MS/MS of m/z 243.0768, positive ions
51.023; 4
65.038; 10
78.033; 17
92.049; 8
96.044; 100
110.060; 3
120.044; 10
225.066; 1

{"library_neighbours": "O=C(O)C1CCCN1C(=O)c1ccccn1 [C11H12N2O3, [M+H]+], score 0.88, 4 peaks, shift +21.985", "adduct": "[M+H]+", "candidate_formulas": "C13H10N2O3 (+1.6 ppm), C11H12F2N2S (+2.5 ppm), C9H14F3O2P (+4.8 ppm); 9 CHNOPSFCl formulas within 5 ppm", "formula": "C13H10N2O3", "fragments": "120.044 C7H6NO+; 92.049 C6H6N+; 78.033 C5H4N+", "smiles": "O=C(O)c1ccc(NC(=O)c2ccccn2)cc1", "name": "4-(pyridine-2-amido)benzoic acid", "instrument": "Orbitrap ID-X", "collision_energy": "60% (normalized)"}
